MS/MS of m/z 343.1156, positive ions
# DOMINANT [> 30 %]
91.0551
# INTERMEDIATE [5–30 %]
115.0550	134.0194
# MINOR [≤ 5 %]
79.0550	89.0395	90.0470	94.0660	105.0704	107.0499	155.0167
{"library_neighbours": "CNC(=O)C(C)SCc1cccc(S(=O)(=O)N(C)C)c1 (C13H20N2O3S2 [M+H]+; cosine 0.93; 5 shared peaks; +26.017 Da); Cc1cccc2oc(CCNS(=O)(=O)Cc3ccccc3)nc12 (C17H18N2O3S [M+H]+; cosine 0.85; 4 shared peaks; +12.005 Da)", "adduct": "[M+H]+", "neutral_mass": "342.1072", "formula": "C15H22N2O3S2", "fragments": "91.0551 C7H7+; 90.0470 C7H6+", "smiles": "CC(SCc1cccc(S(=O)(=O)N(C)C)c1)C(=O)NC1CC1", "instrument": "Bruker timsTOF Pro 2", "collision_energy": "60 eV", "ccs": "170.6"}
